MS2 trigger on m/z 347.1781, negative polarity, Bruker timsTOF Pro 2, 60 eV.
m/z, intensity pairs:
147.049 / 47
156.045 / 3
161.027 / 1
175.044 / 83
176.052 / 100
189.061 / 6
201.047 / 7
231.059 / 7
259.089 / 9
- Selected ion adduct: [M-H]-
- Which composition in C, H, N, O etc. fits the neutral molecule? C19H25FN2O3
- Canonical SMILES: Cc1cc(F)cc2c(=O)c(C(=O)NCC(CCO)CC(C)C)c[nH]c12
